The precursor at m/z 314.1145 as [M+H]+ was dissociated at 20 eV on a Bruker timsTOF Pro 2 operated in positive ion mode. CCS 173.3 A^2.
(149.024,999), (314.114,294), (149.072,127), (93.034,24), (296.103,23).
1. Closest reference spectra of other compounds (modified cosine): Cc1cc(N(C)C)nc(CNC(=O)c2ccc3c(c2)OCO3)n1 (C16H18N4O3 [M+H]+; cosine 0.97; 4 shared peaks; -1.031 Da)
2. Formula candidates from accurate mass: C13H16FN3O5 (-0.6 ppm), C12H22F2NO2PS (-1.5 ppm), C16H15N3O4 (+3.1 ppm), C13H16F5NO2 (-9.3 ppm), C21H15NO2 (-9.8 ppm); 45 CHNOPSFCl formulas within 10 ppm
3. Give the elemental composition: C16H15N3O4
4. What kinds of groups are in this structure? carboxylic acid, amide, benzene ring, pyrrolidine
5. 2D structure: Cc1noc(C23CC(CN2C(=O)c2ccc(C(=O)O)cc2)C3)n1
